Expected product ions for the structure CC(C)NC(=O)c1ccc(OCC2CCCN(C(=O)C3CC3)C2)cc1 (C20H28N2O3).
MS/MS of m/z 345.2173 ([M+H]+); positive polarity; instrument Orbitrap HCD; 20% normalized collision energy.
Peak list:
• 166.1222 (100.0) = C10H16NO+
• 286.1437 (24.1) = C17H20NO3+
• 304.1543 (36.4)
• 345.2171 (12.5) = C20H29N2O3+
